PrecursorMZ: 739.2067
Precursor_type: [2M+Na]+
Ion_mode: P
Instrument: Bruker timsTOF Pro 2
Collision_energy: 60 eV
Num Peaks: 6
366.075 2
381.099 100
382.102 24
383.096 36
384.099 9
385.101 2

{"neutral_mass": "358.1084", "formula": "C19H19ClN2O3"}
